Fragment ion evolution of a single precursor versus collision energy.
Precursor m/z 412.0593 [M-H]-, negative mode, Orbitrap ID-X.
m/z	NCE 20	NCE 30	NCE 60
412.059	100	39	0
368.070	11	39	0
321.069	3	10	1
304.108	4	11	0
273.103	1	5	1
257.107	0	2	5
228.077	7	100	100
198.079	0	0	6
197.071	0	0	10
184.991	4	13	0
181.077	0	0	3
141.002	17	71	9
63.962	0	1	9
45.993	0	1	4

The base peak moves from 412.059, C19H14N3O6S-, at the lowest energy to 228.077, C12H10N3O2-, at the highest.
Fragments	368.070 C18H14N3O4S-; 228.077 C12H10N3O2-; 184.991 C7H5O4S-; 141.002 C6H5O2S-
Formula	C19H15N3O6S
Smiles	c1ccc(C(=O)O)cc1S(=O)(=O)Nc1cc(-c2cccnc2)c(C)cc1[N+](=O)[O-]
Name	Alofanib
